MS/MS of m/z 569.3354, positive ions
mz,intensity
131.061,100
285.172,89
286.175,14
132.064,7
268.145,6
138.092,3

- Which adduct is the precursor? [2M+H]+
- Neutral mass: 284.1637
- Assigned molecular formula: C16H20N4O
- Which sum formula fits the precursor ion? C32H41N8O2+
- Peak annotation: 285.172 C16H21N4O+, 268.145 C16H18N3O+, 131.061 C8H7N2+
- Suggested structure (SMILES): O=C1CCC(NCc2ccc3cn[nH]c3c2)C2(CCC2)N1
- Instrument: Bruker timsTOF Pro 2
- Which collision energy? stepped 20/40/60 eV
- CCS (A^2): 226.8
